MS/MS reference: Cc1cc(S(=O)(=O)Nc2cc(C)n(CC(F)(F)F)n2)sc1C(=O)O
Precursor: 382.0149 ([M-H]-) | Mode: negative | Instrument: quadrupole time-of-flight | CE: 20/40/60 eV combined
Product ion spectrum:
338.025 (3, C11H11F3N3O2S2-), 318.020 (100), 298.012 (3, C11H9FN3O2S2-), 160.974 (20, C5H5O2S2-), 97.011 (19, C5H5S-)
